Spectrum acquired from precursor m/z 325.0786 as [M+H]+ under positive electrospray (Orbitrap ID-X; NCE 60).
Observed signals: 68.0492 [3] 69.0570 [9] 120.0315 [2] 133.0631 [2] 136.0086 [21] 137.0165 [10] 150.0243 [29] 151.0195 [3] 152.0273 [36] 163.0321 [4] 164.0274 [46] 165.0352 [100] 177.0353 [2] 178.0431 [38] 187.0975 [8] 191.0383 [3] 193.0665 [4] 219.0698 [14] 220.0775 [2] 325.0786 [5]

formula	C13H16N4O2S2
smiles	O=S(=O)(C1CC1)N1CCN(c2nc3cnccc3s2)CC1
